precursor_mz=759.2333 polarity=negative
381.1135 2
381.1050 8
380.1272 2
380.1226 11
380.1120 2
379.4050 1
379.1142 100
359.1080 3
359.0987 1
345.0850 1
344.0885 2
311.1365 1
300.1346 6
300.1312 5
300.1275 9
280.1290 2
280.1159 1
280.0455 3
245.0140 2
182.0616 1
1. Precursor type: [2M-H]-
2. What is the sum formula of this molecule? C18H21FN2O4S
3. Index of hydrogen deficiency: 9
4. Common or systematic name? 4-(2-fluoro-4-methoxybenzenesulfonamido)-N-(2-methylpropyl)benzamide
5. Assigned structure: COc1ccc(S(=O)(=O)Nc2ccc(C(=O)NCC(C)C)cc2)c(F)c1
6. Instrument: Bruker timsTOF Pro 2
7. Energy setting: 60 eV
